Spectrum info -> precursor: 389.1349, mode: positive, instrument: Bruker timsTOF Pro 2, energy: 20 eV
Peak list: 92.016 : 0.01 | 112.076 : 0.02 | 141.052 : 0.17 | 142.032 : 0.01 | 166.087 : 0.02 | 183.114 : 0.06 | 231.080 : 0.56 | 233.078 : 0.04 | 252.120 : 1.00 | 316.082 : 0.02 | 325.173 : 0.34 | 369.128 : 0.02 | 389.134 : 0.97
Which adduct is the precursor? [M+H]+
Predicted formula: C17H22F2N2O4S
What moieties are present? amide, sulfonamide, benzene ring, pyrrolidine
Putative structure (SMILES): C(c1ccc(C(F)F)cc1)S(=O)(=O)N1C(C(=O)N(C)C)CC2OCCC21
